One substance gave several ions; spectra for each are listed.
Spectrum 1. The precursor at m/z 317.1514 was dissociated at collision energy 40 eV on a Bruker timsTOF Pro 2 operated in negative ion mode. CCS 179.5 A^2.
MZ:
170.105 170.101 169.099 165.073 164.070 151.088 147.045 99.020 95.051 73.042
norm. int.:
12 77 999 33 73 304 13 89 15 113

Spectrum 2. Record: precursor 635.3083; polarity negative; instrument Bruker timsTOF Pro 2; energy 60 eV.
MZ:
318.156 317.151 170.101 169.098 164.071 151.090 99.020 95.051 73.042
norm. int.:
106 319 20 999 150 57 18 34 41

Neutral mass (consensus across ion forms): 318.1587 from 317.1514 as [M-H]-; 318.1578 from 635.3083 as [2M-H]-
{"formula": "C17H22N2O4", "fragments": "from the [2M-H]- precursor, 317.151 C17H21N2O4-, 169.098 C8H13N2O2-, 164.071 C9H10NO2-, 151.090 C8H11N2O-, 73.042 C2H5N2O-", "smiles": "O=C(O)CC(NC(=O)CN1CCCCCC1=O)c1ccccc1", "name": "3-[2-(2-oxoazepan-1-yl)acetamido]-3-phenylpropanoic acid"}
